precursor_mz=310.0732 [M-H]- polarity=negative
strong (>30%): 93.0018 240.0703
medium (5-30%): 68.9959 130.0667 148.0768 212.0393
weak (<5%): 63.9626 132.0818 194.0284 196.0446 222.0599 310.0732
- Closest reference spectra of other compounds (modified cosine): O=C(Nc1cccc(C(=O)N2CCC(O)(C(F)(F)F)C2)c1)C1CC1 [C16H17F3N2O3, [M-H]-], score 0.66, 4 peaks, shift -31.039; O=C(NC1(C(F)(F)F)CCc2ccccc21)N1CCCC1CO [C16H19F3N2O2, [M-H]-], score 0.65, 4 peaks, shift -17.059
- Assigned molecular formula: C12H16F3NO3S
- For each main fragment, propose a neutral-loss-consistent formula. 240.0703 C11H14NO3S-; 212.0393 C9H10NO3S-; 148.0768 C9H10NO-; 130.0667 C9H8N-; 93.0018 C2H5O2S-
- Groups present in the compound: sulfone; alcohol; aniline nitrogen; benzene ring; trifluoromethyl
- Please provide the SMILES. CCS(=O)(=O)c1ccccc1NCC(C)(O)C(F)(F)F
- Instrument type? Bruker timsTOF Pro 2
- Collision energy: 20/40/60 eV combined
- CCS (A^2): 159.7
